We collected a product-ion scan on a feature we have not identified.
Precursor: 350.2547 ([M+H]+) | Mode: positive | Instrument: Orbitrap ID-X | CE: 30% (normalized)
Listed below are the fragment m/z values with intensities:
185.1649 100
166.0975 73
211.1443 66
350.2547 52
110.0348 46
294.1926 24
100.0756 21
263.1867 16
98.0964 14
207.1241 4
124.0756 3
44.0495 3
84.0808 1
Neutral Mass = 349.2478
Precursor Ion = C18H32N5O2+
Fragments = 294.1926 C14H24N5O2+, 211.1443 C11H19N2O2+, 185.1649 C10H21N2O+, 166.0975 C8H12N3O+, 110.0348 C4H4N3O+
Neutral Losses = C4H8 (butene) to 294.1926
Diagnostic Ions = 100.0756 = methylene-morpholinium
Formula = C18H31N5O2
Rdbe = 6
Groups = tertiary amine; urea; piperidine; morpholine; pyrazole
Smiles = CC(C)(C)n1cc(NC(=O)N2CCCC(CN3CCOCC3)C2)cn1
